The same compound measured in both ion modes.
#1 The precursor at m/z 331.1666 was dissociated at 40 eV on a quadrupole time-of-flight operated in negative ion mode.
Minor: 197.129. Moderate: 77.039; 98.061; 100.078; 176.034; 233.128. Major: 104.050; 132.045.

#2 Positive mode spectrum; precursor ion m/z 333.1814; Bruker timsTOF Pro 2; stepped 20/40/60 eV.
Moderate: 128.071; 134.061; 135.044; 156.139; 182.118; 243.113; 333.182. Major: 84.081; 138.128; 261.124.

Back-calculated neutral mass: 332.1739 from 331.1666 as [M-H]-, 332.1741 from 333.1814 as [M+H]+.
1. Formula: C18H24N2O4
2. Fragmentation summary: from the [M-H]- precursor, 233.128 C13H17N2O2-; 132.045 C8H6NO-; 104.050 C7H6N-; 100.078 C5H10NO-; 98.061 C5H8NO-
3. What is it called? 3-{[(4-cyclobutoxypiperidine-1-carbonyl)amino]methyl}benzoic acid
4. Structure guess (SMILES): O=C(O)c1cccc(CNC(=O)N2CCC(OC3CCC3)CC2)c1
